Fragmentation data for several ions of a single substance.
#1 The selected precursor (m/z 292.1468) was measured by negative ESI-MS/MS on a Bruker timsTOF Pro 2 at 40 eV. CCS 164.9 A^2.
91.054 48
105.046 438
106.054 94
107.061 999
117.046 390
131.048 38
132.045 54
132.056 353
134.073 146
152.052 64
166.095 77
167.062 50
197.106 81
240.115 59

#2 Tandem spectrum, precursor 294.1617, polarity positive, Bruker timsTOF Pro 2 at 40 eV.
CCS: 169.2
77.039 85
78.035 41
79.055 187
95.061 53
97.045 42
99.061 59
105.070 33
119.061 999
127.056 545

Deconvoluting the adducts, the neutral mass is 293.1541 from 292.1468 as [M-H]-; 293.1544 from 294.1617 as [M+H]+.
Q: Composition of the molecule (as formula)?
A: C15H20FN3O2
Q: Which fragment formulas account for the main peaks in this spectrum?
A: from the [M-H]- precursor, 152.052 C8H7FNO-, 132.056 C7H6N3-, 117.046 C7H5N2-, 107.061 C6H7N2-, 105.046 C6H5N2-
Q: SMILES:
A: COC1CC(c2ncc[nH]2)N(C(=O)C(F)=C2CCCC2)C1
